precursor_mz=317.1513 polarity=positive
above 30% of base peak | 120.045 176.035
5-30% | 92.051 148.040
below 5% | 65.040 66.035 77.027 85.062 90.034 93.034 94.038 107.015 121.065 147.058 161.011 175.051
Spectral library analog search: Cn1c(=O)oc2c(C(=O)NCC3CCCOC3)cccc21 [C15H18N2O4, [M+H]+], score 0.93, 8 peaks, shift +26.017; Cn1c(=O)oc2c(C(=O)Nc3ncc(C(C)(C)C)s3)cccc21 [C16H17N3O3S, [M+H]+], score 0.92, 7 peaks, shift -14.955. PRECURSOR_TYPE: [M+H]+. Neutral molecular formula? C17H20N2O4. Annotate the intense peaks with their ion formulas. 176.035 C9H6NO3+, 175.051 C9H7N2O2+, 148.040 C8H6NO2+, 120.045 C7H6NO+, 92.051 C6H6N+. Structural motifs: amide; benzene ring; morpholine. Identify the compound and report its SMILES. Cn1c(=O)oc2c(C(=O)N3CCOCC3CC3CC3)cccc21. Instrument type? Bruker timsTOF Pro 2. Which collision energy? 60 eV. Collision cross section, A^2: 171.8.
